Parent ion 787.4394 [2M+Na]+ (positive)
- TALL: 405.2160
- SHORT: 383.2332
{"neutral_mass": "382.2256", "formula": "C23H30N2O3", "fragments": "405.2160 C23H30N2NaO3+", "rdbe": "10", "instrument": "Bruker timsTOF Pro 2", "collision_energy": "20/40/60 eV combined", "ccs": "268.9"}
